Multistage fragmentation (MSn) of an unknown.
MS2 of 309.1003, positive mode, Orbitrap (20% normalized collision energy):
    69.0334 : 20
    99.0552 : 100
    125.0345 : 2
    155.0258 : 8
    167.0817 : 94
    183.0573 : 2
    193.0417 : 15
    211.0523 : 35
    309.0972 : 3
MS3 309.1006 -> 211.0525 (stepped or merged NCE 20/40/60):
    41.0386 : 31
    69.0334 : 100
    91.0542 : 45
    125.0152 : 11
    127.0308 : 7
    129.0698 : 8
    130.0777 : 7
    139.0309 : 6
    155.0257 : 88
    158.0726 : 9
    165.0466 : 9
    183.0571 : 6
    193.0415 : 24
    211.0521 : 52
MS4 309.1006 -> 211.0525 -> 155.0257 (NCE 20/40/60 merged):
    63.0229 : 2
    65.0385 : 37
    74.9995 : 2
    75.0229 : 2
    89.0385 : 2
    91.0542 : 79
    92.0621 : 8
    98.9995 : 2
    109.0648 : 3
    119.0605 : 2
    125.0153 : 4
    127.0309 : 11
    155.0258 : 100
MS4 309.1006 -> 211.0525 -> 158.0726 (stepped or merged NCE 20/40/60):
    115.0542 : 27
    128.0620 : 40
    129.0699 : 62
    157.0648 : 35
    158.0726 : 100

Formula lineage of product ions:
C15H18ClN2O3+ -(C4H6N2O)-> C11H12ClO2+ -(C3H4O)-> C8H8ClO+
C15H18ClN2O3+ -(C4H6N2O)-> C11H12ClO2+ -(ClH2O)-> C11H10O+
- Note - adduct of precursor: [M+H]+
- What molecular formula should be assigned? C15H17ClN2O3
- Connectivity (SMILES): Cc1cc(NC(=O)CCCOc2ccc(Cl)cc2C)no1
